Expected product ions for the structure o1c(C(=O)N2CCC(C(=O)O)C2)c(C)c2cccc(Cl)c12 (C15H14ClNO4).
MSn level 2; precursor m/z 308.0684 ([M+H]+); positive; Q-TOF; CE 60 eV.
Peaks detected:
- 137.0158	100 <C8H6Cl+>
- 102.0467	97 <C8H6+>
- 101.0390	92 <C8H5+>
- 193.0057	64 <C10H6ClO2+>
- 165.0108	20 <C9H6ClO+>
- 75.0231	17
- 149.0159	11 <C9H6Cl+>
- 114.0471	7 <C9H6+>
- 129.0453	4
- 74.0151	4
- 111.0002	2
CCS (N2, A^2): 167.9
